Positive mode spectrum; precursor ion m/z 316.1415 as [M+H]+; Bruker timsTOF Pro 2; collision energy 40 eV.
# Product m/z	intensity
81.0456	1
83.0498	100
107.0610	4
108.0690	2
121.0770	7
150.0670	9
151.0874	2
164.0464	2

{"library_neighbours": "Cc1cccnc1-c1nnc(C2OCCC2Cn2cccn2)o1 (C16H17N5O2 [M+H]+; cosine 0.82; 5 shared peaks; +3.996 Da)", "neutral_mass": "315.1331", "candidate_formulas": "C15H17N5O3 (+3.4 ppm), C14H21NO7 (+7.7 ppm), C10H15F2N9O (-8.1 ppm); 36 CHNOPSFCl formulas within 10 ppm", "formula": "C15H17N5O3", "smiles": "Cc1noc(C)c1-c1noc(C2OCCC2Cn2cccn2)n1"}
